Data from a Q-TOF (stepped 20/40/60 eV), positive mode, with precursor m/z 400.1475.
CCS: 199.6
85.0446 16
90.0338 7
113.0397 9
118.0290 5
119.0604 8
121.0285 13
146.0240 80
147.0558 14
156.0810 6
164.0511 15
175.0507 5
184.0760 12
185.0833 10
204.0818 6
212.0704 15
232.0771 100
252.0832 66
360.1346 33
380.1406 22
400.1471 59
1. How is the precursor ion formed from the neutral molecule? [M+H]+
2. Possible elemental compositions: C21H19F2N3O3 (+1.9 ppm), C17H18FN9S (+3.1 ppm), C14H22FN9S2 (-5.4 ppm); 134 CHNOPSFCl formulas within 10 ppm
3. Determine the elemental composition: C21H19F2N3O3
4. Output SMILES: CC(F)(F)C1(C(=O)Nc2ccc(C(=O)N3CC(=O)Nc4ccccc43)cc2)CC1
